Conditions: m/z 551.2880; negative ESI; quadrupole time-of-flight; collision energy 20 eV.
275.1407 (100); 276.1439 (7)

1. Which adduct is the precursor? [2M-H]-
2. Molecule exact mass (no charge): 276.1474
3. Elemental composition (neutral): C15H20N2O3
4. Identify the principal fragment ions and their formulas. 275.1407 C15H19N2O3-
